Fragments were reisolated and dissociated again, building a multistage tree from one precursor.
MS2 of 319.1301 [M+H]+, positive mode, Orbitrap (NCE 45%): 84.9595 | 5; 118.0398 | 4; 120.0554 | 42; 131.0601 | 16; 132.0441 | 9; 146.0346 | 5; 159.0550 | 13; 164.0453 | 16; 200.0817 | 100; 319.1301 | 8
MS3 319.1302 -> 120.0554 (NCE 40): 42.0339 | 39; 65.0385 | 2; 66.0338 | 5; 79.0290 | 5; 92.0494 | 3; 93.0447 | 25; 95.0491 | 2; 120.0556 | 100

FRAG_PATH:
C17H15N6O+ -(C11H9N3O)-> C6H6N3+
formula: C17H14N6O
smiles: Cc1cc(NC(=O)c2ccc3nccn3n2)n(-c2ccccc2)n1
